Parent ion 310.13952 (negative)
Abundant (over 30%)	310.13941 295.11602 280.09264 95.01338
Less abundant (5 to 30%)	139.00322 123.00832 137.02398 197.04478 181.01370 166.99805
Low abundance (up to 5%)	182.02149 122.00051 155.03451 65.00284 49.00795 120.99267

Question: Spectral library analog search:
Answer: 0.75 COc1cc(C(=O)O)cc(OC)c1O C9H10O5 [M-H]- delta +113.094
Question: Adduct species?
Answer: [M-H]-
Question: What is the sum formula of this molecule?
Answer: C14H21N3O5
Question: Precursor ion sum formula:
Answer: C14H20N3O5-
Question: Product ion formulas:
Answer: 295.11602 C13H17N3O5-, 280.09264 C12H14N3O5-, 197.04478 C9H9O5-, 181.01370 C8H5O5-, 137.02398 C7H5O3-
Question: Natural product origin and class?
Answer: Shikimates and Phenylpropanoids / Phenolic acids (C6-C1)
Question: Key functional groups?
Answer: ester; phenol; methoxy; guanidine; benzene ring
Question: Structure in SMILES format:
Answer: COc1cc(C(=O)OCCCCN=C(N)N)cc(OC)c1O
Question: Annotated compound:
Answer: Leonurine
Question: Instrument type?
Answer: Orbitrap ID-X
Question: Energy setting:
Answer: stepped or merged NCE 20/30/60
